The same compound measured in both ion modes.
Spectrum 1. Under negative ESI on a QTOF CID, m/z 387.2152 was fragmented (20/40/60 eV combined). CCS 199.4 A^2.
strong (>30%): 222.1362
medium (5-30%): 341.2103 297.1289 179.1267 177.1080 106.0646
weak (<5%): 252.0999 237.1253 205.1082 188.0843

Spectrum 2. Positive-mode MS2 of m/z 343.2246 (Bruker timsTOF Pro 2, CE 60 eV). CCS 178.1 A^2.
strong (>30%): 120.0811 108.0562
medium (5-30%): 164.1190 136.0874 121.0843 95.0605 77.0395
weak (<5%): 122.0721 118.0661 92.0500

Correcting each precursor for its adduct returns 342.2170 from 387.2152 as [M+HCOO]-, 342.2173 from 343.2246 as [M+H]+.
FORMULA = C18H26N6O
FRAGMENTS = from the [M+HCOO]- precursor, 341.2103 C18H25N6O-; 222.1362 C10H16N5O-; 205.1082 C10H13N4O-; 188.0843 C10H10N3O-; 106.0646 C7H8N-
SMILES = Cc1cnccc1CCNC(=O)NC1CCCN(c2cnn(C)c2)C1
